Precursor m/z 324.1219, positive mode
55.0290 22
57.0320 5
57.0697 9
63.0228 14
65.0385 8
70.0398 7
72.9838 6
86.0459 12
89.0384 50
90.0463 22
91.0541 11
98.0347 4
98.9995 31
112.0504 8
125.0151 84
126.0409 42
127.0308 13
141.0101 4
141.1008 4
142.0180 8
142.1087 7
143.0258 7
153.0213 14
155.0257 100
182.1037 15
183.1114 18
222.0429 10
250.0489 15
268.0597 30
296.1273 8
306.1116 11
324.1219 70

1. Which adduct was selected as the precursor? [M+H]+
2. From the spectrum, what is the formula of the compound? C14H18ClN5O2
3. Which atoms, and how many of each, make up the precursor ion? C14H19ClN5O2+
4. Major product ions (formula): 268.0597 C10H11ClN5O2+; 183.1114 C7H13N5O+; 155.0257 C8H8ClO+; 126.0409 C3H4N5O+; 125.0151 C7H6Cl+; 98.9995 C5H4Cl+; 90.0463 C7H6+; 89.0384 C7H5+
5. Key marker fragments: 125.0151 = chlorobenzyl
6. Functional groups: amide, benzene ring, aryl chloride
7. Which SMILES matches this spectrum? CCCCn1nnc(NC(=O)COc2ccc(Cl)cc2C)n1
8. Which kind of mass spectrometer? Orbitrap ID-X, MSn scans merged into one pseudo-MS2
9. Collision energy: stepped or merged NCE 20/30/40/60
